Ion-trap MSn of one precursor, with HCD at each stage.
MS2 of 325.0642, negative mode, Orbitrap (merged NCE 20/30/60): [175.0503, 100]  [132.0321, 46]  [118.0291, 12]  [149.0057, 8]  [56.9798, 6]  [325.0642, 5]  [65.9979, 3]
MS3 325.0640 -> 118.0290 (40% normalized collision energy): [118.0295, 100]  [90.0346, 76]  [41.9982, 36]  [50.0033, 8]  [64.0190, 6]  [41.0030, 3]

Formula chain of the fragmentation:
C17H13N2O3S- -(C10H9NO2S)-> C7H4NO-
- Precursor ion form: [M-H]-
- Formula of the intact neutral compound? C17H14N2O3S
- Please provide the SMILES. c12ccccc1nc(NCC(O)c1ccc(-c3ccco3)s1)o2
